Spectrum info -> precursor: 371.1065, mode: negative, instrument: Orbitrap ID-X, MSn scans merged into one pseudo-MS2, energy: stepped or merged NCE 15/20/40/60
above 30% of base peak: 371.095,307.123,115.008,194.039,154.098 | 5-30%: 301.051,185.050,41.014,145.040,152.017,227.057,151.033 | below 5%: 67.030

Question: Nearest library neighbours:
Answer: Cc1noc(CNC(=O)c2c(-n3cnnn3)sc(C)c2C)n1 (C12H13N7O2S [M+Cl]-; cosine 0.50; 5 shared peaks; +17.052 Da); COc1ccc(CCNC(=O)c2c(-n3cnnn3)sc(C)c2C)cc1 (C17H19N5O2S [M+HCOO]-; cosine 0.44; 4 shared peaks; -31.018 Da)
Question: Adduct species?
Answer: [M+Cl]-
Question: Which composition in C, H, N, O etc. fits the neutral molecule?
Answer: C14H20N6O2S
Question: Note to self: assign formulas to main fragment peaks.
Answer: 152.017 C7H6NOS-; 67.030 C3H3N2-
Question: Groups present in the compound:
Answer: amide; tertiary amine; morpholine; thiophene
Question: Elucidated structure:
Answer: c1(-n2cnnn2)sc(C)c(C)c1C(=O)NCCN1CCOCC1
